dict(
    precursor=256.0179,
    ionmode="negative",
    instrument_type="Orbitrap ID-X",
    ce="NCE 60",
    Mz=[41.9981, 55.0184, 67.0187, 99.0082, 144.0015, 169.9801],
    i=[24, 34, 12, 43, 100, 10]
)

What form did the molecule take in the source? [M-H]-
Chemical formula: C11H9ClFNO3
What's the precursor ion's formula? C11H8ClFNO3-
Fragmentation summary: 144.0015 C6H4ClFN-; 99.0082 C4H3O3-; 55.0184 C3H3O-
Number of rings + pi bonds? 7
Elucidated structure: O=C(O)C1CC(=O)N(c2ccc(Cl)c(F)c2)C1
